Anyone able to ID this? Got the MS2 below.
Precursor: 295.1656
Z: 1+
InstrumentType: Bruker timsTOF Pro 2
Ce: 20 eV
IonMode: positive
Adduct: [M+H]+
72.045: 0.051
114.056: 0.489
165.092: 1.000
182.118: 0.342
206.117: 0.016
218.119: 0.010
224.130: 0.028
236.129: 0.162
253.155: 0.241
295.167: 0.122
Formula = C15H22N2O4
Smiles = COc1ccc(CCNC(=O)CCNC(C)=O)cc1OC
